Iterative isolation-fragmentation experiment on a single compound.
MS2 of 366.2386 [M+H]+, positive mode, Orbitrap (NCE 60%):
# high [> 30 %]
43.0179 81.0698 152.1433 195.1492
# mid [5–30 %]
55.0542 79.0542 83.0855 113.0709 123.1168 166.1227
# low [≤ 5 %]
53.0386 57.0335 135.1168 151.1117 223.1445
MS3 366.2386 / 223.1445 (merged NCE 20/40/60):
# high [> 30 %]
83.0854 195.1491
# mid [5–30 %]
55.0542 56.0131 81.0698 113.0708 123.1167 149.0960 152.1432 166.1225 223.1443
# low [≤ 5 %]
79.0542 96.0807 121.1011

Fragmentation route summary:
C19H32N3O4+, minus C7H13NO2 gives C12H19N2O2+
FORMULA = C19H31N3O4
SMILES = CC1CC(C)(C)CC2(C1)NC(=O)N(CC(=O)NC(C)(CO)C1CC1)C2=O
